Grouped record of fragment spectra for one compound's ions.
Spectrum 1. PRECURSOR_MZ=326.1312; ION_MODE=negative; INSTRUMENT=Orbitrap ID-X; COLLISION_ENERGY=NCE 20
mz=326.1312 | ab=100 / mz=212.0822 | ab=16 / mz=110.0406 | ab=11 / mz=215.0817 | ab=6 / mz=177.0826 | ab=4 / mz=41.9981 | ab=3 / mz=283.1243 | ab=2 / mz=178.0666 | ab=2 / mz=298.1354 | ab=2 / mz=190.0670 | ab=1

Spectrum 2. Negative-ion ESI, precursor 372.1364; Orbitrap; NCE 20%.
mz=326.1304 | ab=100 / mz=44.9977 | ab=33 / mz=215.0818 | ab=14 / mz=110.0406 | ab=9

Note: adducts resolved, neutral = 327.1385 from 326.1312 as [M-H]-, 327.1382 from 372.1364 as [M+HCOO]-.
1. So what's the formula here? C18H18FN3O2
2. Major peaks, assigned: from the [M+HCOO]- precursor, 326.1304 C18H17FN3O2-; 215.0818 C12H11N2O2-; 110.0406 C6H5FN-
3. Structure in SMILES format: O=C(Nc1cccc(F)c1)NC1CCCN(c2ccccc2)C1=O
